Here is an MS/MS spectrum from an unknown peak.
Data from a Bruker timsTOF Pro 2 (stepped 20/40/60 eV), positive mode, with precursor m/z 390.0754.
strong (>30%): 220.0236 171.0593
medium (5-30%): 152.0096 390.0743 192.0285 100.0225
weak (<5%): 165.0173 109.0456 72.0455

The [M+H]+ assignment implies a neutral mass of 390.0754 - 1.0073 = 389.0681 Da.
Formula: C18H16FN3O2S2, +3.4 ppm, RDBE 12 (one of 174 candidates at 10 ppm).
Peak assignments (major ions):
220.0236 C11H7FNOS+, loss of C7H10N2OS
192.0285 C10H7FNS+, loss of C8H10N2O2S
Bond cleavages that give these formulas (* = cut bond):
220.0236 *C(=O)Cc1nc(-c2ccc(F)cc2)cs1
192.0285 *Cc1nc(-c2ccc(F)cc2)cs1
It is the C18H16FN3O2S2 compound drawn as O=C(Cc1nc(-c2ccc(F)cc2)cs1)N1CCOC(c2nccs2)C1.
